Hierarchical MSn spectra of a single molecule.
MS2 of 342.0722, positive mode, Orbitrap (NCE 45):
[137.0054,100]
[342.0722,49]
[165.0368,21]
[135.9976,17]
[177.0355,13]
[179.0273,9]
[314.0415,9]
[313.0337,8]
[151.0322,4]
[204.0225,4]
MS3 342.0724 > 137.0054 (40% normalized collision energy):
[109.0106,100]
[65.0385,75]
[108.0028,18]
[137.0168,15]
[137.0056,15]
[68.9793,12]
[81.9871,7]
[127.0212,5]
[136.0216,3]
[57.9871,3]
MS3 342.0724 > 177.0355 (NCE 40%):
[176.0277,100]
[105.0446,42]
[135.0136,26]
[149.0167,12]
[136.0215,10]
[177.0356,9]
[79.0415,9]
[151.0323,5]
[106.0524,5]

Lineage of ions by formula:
C17H16N3OS2+ -(C10H11N3S)-> C7H5OS+
C17H16N3OS2+ -(C9H9OS)-> C8H7N3S+
1. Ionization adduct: [M+H]+
2. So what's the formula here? C17H15N3OS2
3. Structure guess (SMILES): CCSc1ccc(C(=O)Nc2nc(-c3cccnc3)cs2)cc1
